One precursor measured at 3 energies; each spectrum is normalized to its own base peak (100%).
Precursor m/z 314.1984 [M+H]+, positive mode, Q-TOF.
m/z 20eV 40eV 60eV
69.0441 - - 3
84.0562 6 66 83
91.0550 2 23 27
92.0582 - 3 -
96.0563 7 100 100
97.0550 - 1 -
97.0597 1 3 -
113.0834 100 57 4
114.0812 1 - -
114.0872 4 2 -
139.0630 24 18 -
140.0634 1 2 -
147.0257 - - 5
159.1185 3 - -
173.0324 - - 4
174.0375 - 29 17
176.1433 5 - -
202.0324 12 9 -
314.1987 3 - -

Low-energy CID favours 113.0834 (C4H9N4+), whereas high-energy CID favours 96.0563 (C4H6N3+).
{"fragments": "139.0630 C5H7N4O+, 113.0834 C4H9N4+, 96.0563 C4H6N3+, 91.0550 C7H7+, 84.0562 C3H6N3+", "formula": "C17H23N5O", "smiles": "Cn1ncnc1CNC(=O)NCC1(Cc2ccccc2)CCC1"}
